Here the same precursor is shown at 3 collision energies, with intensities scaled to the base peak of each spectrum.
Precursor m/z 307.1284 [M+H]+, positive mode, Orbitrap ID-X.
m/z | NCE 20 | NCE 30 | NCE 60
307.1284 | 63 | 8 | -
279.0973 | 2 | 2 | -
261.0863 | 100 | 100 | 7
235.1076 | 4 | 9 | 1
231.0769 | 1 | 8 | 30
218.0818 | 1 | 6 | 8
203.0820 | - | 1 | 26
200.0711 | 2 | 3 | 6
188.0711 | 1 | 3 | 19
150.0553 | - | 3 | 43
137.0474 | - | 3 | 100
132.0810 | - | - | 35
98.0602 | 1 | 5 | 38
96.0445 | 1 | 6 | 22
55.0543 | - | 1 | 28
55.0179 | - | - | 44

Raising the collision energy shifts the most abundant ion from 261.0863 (C13H13N2O4+) to 137.0474 (C7H7NO2+).
FRAGMENTS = 261.0863 C13H13N2O4+, 231.0769 C12H11N2O3+, 203.0820 C11H11N2O2+, 188.0711 C11H10NO2+, 150.0553 C8H8NO2+, 137.0474 C7H7NO2+, 132.0810 C9H10N+, 98.0602 C5H8NO+
FORMULA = C15H18N2O5
SMILES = C1(CNC(=O)OCC)CC(=O)N(c2ccc3c(c2)OCO3)C1
